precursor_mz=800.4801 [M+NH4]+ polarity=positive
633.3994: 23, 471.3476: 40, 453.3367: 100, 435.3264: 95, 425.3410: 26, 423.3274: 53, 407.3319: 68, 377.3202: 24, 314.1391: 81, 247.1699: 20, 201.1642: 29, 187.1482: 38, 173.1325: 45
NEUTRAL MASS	782.4453
FORMULA	C41H66O14
SMILES	CC1(C)CCC2(C(=O)OC3OC(CO)C(O)C(O)C3O)CCC3(C)C(=CCC4C5(C)CC(O)C(OC6OCC(O)C(O)C6O)C(C)(CO)C5CCC43C)C2C1
NAME	3-Ara-28-Glc-Bayogenin
MAIN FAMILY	Fabaceae
INSTRUMENT	Orbitrap ID-X
COLLISION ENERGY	NCE 20%
